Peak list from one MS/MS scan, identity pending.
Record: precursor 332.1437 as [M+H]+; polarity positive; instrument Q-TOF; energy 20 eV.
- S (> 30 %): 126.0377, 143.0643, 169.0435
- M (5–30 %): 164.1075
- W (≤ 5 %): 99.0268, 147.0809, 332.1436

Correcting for [M+H]+, the parent compound comes out at 332.1437 - 1.0073 = 331.1364 Da.
Of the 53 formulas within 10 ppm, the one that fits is C17H21N3O2S (+2.9 ppm, RDBE 9).
Fragment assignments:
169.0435 C7H9N2OS+, loss of C10H13NO
164.1075 C10H14NO+, loss of C7H8N2OS
147.0809 C10H11O+, loss of C7H11N3OS
143.0643 C6H11N2S+, loss of C11H11NO2
126.0377 C6H8NS+, loss of C11H14N2O2
Fragments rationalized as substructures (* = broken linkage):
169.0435 *C(=O)NCc1ncc(CC)s1
164.1075 *NC1COc2c(C)cccc2C1
147.0809 *C1COc2c(C)cccc2C1
143.0643 *NCc1ncc(CC)s1
Annotation: CCc1cnc(CNC(=O)NC2COc3c(C)cccc3C2)s1, C17H21N3O2S
